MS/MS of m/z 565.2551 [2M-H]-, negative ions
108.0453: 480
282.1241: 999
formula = C16H17N3O2
fragments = 282.1241 C16H16N3O2-, 108.0453 C6H6NO-
rdbe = 10
smiles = Cc1cc(O)nc(C(=O)NCC2(c3ccncc3)CC2)c1
instrument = Bruker timsTOF Pro 2
collision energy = stepped 20/40/60 eV
